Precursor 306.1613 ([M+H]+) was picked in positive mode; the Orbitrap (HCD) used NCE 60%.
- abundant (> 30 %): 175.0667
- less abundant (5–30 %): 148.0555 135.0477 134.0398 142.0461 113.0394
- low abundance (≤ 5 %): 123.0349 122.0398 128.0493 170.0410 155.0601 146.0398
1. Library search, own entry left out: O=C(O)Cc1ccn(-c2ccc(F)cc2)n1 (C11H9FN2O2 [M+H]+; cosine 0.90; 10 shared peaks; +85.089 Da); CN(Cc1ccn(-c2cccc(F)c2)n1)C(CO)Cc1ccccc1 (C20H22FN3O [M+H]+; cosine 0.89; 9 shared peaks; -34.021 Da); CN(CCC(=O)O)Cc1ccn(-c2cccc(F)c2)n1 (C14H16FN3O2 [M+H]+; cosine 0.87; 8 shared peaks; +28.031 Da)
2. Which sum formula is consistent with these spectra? C16H20FN3O2
3. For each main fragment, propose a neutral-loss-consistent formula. 175.0667 C10H8FN2+; 128.0493 C9H6N+
4. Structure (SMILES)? OCCC1COCCN1Cc1ccn(-c2cccc(F)c2)n1
